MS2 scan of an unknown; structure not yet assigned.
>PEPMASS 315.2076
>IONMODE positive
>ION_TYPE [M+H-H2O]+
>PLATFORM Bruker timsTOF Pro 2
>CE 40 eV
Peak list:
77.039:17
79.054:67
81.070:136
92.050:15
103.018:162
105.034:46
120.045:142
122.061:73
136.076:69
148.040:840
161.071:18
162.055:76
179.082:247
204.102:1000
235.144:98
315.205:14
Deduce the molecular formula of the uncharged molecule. C19H28N2O3. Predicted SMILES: CN(CC1(O)CCCC1)C(=O)c1ccc(C(=O)NC(C)(C)C)cc1.
